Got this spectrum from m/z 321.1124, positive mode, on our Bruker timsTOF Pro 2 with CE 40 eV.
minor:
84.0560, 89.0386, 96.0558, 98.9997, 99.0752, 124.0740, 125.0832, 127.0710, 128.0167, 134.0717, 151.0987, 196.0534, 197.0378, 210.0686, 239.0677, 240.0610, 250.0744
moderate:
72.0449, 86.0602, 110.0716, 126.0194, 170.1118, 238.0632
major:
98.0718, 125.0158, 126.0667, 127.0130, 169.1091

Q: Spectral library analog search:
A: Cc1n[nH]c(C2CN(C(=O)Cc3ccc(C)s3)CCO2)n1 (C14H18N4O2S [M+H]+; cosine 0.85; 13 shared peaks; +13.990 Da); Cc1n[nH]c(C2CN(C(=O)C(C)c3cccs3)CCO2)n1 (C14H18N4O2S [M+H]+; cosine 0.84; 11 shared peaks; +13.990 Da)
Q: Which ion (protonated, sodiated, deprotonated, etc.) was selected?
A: [M+H]+
Q: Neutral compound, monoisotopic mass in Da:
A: 320.1040
Q: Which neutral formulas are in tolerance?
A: C15H17ClN4O2 (+3.5 ppm), C11H22ClFO7 (+4.1 ppm), C21H17FS (+5.1 ppm), C10H23ClFN2O4P (-5.2 ppm), C9H17F4N4O2P (+8.1 ppm); 69 CHNOPSFCl formulas within 10 ppm
Q: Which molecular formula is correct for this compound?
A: C15H17ClN4O2
Q: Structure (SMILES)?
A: Cc1n[nH]c(C2CN(C(=O)Cc3ccccc3Cl)CCO2)n1
Q: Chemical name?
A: 2-(2-chlorophenyl)-1-[2-(3-methyl-1H-1,2,4-triazol-5-yl)morpholin-4-yl]ethan-1-one
